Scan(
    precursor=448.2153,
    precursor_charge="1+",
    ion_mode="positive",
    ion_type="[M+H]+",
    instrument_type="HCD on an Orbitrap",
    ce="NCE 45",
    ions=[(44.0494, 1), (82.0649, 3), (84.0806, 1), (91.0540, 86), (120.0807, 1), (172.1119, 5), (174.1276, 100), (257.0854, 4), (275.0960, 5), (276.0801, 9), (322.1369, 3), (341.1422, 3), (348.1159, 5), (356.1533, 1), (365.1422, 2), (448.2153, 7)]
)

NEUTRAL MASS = 447.2093
FRAGMENTS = 348.1159 C20H18N3OS+; 174.1276 C12H16N+; 91.0540 C7H7+
FORMULA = C25H29N5OS
RDBE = 14
GROUPS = amide, tertiary amine, aniline nitrogen, benzene ring, pyridine, piperidine, pyrrolidine
NAME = N-(1-BENZYLPIPERIDIN-4-YL)-2-[6-(PYRROLIDIN-1-YL)PYRIDIN-3-YL]-1,3-THIAZOLE-4-CARBOXAMIDE
SMILES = O=C(NC1CCN(Cc2ccccc2)CC1)c1csc(-c2ccc(N3CCCC3)nc2)n1
